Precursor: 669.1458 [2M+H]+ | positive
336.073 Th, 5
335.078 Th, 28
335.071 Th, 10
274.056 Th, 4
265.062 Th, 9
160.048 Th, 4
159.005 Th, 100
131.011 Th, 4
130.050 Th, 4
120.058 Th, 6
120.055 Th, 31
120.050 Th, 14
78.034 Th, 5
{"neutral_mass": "334.0678", "formula": "C15H9F3N4O2", "smiles": "O=C(NCc1nc(-c2ccccn2)no1)c1cc(F)c(F)c(F)c1", "instrument": "Bruker timsTOF Pro 2", "collision_energy": "60 eV"}
